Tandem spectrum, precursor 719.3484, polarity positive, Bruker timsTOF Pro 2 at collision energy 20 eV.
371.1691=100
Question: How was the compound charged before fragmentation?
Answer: [2M+Na]+
Question: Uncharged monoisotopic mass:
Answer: 348.1798
Question: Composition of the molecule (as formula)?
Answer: C17H24N4O4
Question: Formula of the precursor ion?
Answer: C34H48N8NaO8+
